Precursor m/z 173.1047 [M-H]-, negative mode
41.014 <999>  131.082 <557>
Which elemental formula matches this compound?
C6H14N4O2
Which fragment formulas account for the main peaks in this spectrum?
41.014 CHN2-
NP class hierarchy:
Amino acids and Peptides; Small peptides; Aminoacids
Structure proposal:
NC(N)=NCCCC(N)C(=O)O
Substance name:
Arginine
Organism(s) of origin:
Caenorhabditis elegans, Streptomyces clavuligerus, among others
Instrument:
Orbitrap ID-X
Energy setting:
NCE 60
